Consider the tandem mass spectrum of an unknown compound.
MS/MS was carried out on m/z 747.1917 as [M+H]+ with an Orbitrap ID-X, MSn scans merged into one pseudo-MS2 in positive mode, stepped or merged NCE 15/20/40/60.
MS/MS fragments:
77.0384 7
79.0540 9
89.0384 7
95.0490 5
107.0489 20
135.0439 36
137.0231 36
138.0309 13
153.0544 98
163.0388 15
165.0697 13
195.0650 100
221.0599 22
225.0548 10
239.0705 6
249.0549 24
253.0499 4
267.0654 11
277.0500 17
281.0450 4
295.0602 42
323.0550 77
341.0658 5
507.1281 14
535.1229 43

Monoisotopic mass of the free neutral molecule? 746.1847
Assign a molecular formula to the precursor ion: C38H35O16+
Identify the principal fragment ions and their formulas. 535.1229 C28H23O11+, 323.0550 C18H11O6+, 295.0602 C17H11O5+, 195.0650 C10H11O4+, 153.0544 C8H9O3+
The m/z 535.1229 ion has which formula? C28H23O11+
Loss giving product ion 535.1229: C10H12O5
Are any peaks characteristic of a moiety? 163.0388 = caffeoyl acylium, 107.0489 = hydroxybenzyl
What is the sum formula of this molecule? C38H34O16
Compute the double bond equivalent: 22
Name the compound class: Phenylpropanoids and polyketides / 2-arylbenzofuran flavonoids
How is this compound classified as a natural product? Shikimates and Phenylpropanoids > Lignans
Which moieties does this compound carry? ester; phenol; methoxy; benzene ring
Structure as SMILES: C(Cc1ccc(O)c(O)c1)(OC(=O)C1c2c(C=CC(=O)OC(Cc3ccc(O)c(O)c3)C(=O)OC)ccc(O)c2OC1c1ccc(O)c(O)c1)C(=O)OC
What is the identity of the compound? Dimethyl lithospermate B
Has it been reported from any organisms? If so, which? Salvia przewalskii, Cynoglossum stylosum
